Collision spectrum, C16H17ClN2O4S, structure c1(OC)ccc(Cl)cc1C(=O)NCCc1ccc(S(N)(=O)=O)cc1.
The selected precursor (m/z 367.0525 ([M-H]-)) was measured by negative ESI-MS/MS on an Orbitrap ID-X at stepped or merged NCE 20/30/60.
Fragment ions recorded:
{170.001, 1.000}[C7H5ClNO2-] {126.995, 0.282}[C6H4ClO-] {367.052, 0.127}[C16H16ClN2O4S-] {41.998, 0.115}[CNO-] {154.009, 0.059} {78.973, 0.039}[HNO2S-] {151.990, 0.038}[C7H3ClNO-] {63.962, 0.032}[O2S-]
